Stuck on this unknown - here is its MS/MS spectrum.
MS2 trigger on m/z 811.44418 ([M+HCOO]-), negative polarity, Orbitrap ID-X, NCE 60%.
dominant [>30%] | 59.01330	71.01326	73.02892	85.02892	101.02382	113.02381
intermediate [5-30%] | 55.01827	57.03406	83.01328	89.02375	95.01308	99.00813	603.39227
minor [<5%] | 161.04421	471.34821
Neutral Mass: 766.4503
Fragments: 113.02381 C5H5O3-, 101.02382 C4H5O3-, 89.02375 C3H5O3-, 85.02892 C4H5O2-, 83.01328 C4H3O2-, 73.02892 C3H5O2-, 71.01326 C3H3O2-, 59.01330 C2H3O2-
Formula: C41H66O13
Rdbe: 9
Smiles: CC1CCC2(C(=O)O)CCC3(C)C(=CCC4C5(C)CCC(OC6OCC(O)C(O)C6OC6OC(CO)C(O)C(O)C6O)C(C)(C)C5CCC43C)C2C1(C)O
Name: Ilexoside D
Main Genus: Ilex
